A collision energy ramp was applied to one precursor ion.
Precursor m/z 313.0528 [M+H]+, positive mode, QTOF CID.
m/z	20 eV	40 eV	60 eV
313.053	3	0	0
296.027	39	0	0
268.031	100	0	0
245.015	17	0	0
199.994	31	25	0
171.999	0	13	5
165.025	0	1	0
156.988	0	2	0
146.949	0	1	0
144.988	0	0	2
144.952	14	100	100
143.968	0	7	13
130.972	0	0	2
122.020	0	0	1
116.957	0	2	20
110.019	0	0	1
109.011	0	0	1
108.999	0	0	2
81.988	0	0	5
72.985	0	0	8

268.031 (C11H11ClN3OS+) dominates at low energy and 144.952 (C5H2ClOS+) at high energy.
fragments	296.027 C12H11ClN3O2S+, 268.031 C11H11ClN3OS+, 245.015 C9H10ClN2O2S+, 199.994 C8H7ClNOS+, 171.999 C7H7ClNS+, 144.952 C5H2ClOS+, 143.968 C5H3ClNS+, 116.957 C4H2ClS+
formula	C12H13ClN4O2S
smiles	NC(=O)C(C)(Cn1cccn1)NC(=O)c1cscc1Cl
